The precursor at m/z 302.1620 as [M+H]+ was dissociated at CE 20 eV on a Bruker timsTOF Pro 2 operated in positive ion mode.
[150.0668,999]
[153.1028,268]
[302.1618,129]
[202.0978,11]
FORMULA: C15H19N5O2
FRAGMENTS: 153.1028 C8H13N2O+, 150.0668 C7H8N3O+
SMILES: CCc1ncc(NC(=O)C2CCOC2c2cnn(C)c2)cn1
